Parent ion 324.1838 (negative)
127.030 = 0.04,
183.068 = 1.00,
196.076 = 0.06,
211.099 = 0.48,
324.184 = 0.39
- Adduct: [M-H]-
- Computed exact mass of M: 325.1903
- Top-ranked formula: C18H23N5O
- Ion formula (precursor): C18H22N5O-
- Ring/double-bond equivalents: 10
- Please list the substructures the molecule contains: amide; nitrile; benzene ring
- Name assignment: 2-[3-(3-cyanophenyl)-5-methyl-4H-1,2,4-triazol-4-yl]-N-(2-methylbutan-2-yl)propanamide
- Write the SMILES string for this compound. CCC(C)(C)NC(=O)C(C)n1c(C)nnc1-c1cccc(C#N)c1
- Which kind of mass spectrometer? Bruker timsTOF Pro 2
- CE: 20 eV
- CCS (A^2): 186.1
